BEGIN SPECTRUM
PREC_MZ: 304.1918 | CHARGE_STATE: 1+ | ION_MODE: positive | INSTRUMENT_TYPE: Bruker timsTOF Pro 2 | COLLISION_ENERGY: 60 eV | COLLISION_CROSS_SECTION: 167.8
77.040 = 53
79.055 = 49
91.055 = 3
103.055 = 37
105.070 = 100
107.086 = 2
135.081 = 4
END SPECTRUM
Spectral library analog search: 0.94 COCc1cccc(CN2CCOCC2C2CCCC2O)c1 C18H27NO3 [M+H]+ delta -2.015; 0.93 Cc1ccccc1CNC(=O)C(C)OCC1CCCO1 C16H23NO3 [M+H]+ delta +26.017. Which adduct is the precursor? [M+H]+. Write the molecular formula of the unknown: C18H25NO3. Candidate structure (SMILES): COc1ccc(C)cc1CN1C(C(=O)O)CC2CCCCC21. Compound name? 1-[(2-methoxy-5-methylphenyl)methyl]-octahydro-1H-indole-2-carboxylic acid.
